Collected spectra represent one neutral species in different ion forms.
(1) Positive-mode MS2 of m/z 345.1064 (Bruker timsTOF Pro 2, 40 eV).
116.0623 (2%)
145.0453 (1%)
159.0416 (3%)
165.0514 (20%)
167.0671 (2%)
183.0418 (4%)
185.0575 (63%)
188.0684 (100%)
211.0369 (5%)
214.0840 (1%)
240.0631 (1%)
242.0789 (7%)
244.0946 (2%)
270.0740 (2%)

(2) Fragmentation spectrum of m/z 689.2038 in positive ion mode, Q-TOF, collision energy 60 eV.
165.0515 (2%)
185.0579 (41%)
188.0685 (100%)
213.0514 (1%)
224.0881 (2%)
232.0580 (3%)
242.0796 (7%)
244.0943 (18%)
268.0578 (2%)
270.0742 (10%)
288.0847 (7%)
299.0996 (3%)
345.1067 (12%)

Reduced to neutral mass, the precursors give 344.0991 from 345.1064 as [M+H]+; 344.0983 from 689.2038 as [2M+H]+.
Which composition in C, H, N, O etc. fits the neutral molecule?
C15H15F3N2O4
MS2 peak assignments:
from the [M+H]+ precursor, 242.0789 C12H11F3NO+; 211.0369 C11H6F3O+; 188.0684 C9H9F3N+; 185.0575 C10H8F3+; 165.0514 C10H7F2+
Assigned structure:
CN1C(=O)CC(C(=O)NCC(=O)O)C1c1ccc(C(F)(F)F)cc1
